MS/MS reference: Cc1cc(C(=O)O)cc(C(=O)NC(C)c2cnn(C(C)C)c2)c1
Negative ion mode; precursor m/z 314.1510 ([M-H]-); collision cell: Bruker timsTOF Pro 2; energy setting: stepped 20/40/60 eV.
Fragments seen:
mz 93.0461 | int 35 | label C5H5N2-,
mz 109.0772 | int 2 | label C6H9N2-,
mz 134.0613 | int 27 | label C8H8NO-,
mz 228.1144 | int 7 | label C13H14N3O-,
mz 270.1615 | int 36 | label C16H20N3O-,
mz 314.1510 | int 100 | label C17H20N3O3-
CCS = 185.1
